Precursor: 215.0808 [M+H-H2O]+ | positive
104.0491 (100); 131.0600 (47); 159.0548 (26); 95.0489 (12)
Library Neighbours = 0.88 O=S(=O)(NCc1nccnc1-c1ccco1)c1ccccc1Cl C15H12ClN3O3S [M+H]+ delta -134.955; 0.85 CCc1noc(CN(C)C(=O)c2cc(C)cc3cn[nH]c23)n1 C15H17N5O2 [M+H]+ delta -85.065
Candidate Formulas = C8H16F3O2P (+0.4 ppm), C7H13ClN6O (+0.7 ppm), C6H13N6O2P (+1.4 ppm), C10H14F2N2S (-2.1 ppm), C12H12N2O3 (-3.0 ppm); 8 CHNOPSFCl formulas within 5 ppm
Formula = C12H12N2O3
Fragments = 159.0548 C9H7N2O+, 131.0600 C8H7N2+
Class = Diazanaphthalenes / Naphthyridines
Groups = carboxylic acid, pyridine
Name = nalidixic acid
Smiles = CCn1cc(C(=O)O)c(=O)c2ccc(C)nc21
Reported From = Phaseolus vulgaris
Instrument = Orbitrap ID-X
Collision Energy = 60% (normalized)
